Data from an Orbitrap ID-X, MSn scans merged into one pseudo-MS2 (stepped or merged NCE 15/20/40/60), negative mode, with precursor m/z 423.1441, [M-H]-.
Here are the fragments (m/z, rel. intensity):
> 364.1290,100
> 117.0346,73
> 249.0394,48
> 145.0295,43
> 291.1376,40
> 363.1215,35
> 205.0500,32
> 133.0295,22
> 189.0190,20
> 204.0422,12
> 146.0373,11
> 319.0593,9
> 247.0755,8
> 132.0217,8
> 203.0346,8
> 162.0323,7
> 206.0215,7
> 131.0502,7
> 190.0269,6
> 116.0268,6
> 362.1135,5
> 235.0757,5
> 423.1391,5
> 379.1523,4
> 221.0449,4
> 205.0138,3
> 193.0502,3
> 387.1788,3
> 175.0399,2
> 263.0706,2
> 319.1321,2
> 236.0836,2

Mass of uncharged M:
424.1522
Q: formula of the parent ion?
C24H23O7-
What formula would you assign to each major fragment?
364.1290 C22H20O5-, 363.1215 C22H19O5-, 291.1376 C20H19O2-, 249.0394 C12H9O6-, 205.0500 C11H9O4-, 145.0295 C9H5O2-, 133.0295 C8H5O2-, 117.0346 C8H5O-
Formula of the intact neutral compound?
C24H24O7
Classification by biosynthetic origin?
Shikimates and Phenylpropanoids > Lignans > Neolignans
SMILES:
COC(=O)C1(Cc2ccc(O)c(CC=C(C)C)c2)OC(=O)C(O)=C1c1ccc(O)cc1
Which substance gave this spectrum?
butyrolactone i
